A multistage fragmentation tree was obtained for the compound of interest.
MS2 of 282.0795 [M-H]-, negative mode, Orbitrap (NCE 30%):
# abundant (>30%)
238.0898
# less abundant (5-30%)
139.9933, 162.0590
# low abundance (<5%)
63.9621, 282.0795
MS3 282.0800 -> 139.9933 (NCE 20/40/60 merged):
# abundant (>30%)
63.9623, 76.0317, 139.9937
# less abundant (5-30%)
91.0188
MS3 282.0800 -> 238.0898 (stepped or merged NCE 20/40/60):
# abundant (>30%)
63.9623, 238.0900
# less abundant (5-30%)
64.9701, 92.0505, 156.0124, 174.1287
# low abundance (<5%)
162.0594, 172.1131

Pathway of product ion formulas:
C13H16NO4S- -(C7H12NO2)-> C6H4O2S-
C13H16NO4S- -(CO2)-> C12H16NO2S-
formula	C13H17NO4S
class	Benzenesulfonamides
smiles	O=C(O)c1ccc(S(=O)(=O)NC2CCCCC2)cc1
name	4-(cyclohexylsulfamoyl)benzoic acid
